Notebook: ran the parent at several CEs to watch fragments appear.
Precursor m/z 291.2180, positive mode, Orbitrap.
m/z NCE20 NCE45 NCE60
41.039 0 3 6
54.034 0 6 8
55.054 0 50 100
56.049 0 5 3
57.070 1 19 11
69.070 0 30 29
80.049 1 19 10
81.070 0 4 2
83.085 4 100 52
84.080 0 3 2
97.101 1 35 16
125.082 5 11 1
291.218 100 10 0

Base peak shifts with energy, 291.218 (C16H27N4O+) first, then 55.054 (C4H7+) at the top of the ramp.
What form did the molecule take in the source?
[M+H]+
Major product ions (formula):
125.082 C5H9N4+, 97.101 C7H13+, 83.085 C6H11+, 80.049 C5H6N+, 69.070 C5H9+, 57.070 C4H9+, 55.054 C4H7+
Neutral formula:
C16H26N4O
Candidate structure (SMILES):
CCC(C(=O)N1CCn2nncc2C1)C1CCC(C)CC1
